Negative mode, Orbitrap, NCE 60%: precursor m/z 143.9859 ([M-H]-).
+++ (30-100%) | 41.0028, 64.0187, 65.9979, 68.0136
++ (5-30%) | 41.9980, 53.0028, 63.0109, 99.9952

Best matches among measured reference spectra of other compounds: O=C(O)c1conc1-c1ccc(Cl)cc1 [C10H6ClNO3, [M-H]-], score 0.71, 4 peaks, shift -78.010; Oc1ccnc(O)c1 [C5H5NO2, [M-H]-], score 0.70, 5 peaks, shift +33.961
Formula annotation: C5H4ClNO2
Write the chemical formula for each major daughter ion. 64.0187 C4H2N-, 63.0109 C4HN-, 41.9980 CNO-
What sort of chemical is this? Pyridines and derivatives / Hydropyridines
Which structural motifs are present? pyridine, aryl chloride
Structure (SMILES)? O=c1cc(O)c(Cl)c[nH]1
What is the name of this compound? Gimeracil
